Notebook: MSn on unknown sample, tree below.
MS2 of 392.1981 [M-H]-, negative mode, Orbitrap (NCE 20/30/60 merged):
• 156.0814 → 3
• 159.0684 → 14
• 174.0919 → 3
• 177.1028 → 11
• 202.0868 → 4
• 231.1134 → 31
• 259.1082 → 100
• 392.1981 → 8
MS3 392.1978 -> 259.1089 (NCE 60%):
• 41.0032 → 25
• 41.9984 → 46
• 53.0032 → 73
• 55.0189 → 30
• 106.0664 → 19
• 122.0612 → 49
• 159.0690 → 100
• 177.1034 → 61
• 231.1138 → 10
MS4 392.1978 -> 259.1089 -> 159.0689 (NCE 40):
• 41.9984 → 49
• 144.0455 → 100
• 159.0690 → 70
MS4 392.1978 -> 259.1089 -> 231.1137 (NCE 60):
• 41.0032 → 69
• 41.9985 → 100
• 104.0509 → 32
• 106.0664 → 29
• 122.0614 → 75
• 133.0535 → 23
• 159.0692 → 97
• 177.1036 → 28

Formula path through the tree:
C23H26N3O3- -(C9H11N)-> C14H15N2O3- -(C4H6NO2)-> C10H9NO-
C23H26N3O3- -(C9H11N)-> C14H15N2O3- -(CO)-> C13H15N2O2-
Formula	C23H27N3O3
Smiles	CCc1ccccc1N1CC(C(=O)Nc2ccc(CC(=O)N(C)C)cc2)CC1=O
